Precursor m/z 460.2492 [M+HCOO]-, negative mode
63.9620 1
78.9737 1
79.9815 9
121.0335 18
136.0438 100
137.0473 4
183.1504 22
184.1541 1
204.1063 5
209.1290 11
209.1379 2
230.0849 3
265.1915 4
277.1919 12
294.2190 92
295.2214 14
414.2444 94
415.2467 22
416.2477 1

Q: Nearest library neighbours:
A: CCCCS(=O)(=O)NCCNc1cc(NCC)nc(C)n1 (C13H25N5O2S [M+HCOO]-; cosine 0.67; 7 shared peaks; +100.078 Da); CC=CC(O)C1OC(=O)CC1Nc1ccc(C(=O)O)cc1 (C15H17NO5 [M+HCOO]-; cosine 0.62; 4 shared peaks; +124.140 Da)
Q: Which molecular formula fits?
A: C20H37N3O4S
Q: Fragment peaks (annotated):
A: 414.2444 C20H36N3O4S-, 294.2190 C16H28N3O2-, 136.0438 C4H10NO2S-
Q: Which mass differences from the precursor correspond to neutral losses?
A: CH2O2 (formic acid from the adduct) to 414.2444
Q: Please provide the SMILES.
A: O=C(NC(C)(C)C(=O)NCC1CCCC1)C1CCN(S(=O)(=O)CCCC)CC1
Q: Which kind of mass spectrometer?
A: Bruker timsTOF Pro 2
Q: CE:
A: 40 eV
Q: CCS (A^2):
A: 213.4
